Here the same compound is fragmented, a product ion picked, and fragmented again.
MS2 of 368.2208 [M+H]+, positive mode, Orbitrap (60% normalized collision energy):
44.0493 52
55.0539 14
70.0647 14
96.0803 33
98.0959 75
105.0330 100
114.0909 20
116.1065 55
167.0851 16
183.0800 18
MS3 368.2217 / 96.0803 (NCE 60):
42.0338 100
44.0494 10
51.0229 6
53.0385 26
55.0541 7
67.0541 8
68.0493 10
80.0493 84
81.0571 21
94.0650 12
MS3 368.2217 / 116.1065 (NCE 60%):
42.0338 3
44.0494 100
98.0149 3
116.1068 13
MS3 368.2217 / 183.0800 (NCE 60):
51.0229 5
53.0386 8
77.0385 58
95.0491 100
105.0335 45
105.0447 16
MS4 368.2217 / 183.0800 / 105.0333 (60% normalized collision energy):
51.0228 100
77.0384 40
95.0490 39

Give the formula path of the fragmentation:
C23H30NO3+, minus C17H20O3 gives C6H10N+
C23H30NO3+, minus C17H16O2 gives C6H14NO+
C23H30NO3+, minus C10H19NO2 gives C13H11O+
Formula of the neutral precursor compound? C23H29NO3
Which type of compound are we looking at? Diphenylmethanes
SMILES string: C(CC)OC(C(=O)OC1CCN(C)CC1)(c1ccccc1)c1ccccc1
Identity: Propiverine
